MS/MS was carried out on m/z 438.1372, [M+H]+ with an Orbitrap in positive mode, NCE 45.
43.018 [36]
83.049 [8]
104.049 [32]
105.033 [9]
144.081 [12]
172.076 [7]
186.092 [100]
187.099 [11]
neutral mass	437.1297
formula	C24H23NO5S
name	Aleglitazar
smiles	COC(Cc1ccc(OCCc2nc(-c3ccccc3)oc2C)c2ccsc12)C(=O)O
